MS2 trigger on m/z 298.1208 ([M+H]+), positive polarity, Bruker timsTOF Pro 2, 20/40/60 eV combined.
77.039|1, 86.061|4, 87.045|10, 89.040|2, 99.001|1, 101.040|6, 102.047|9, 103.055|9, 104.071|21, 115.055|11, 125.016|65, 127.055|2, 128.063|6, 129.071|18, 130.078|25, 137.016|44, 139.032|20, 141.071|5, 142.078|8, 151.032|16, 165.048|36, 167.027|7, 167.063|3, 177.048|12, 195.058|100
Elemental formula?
C15H20ClNO3
Main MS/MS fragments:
195.058 C11H12ClO+; 165.048 C10H10Cl+; 137.016 C8H6Cl+; 130.078 C10H10+; 125.016 C7H6Cl+
Fingerprint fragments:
125.016 = chlorobenzyl
Candidate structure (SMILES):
O=C(O)CCCNC1(c2ccc(Cl)cc2)CCOCC1
Identify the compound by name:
4-{[4-(4-chlorophenyl)oxan-4-yl]amino}butanoic acid
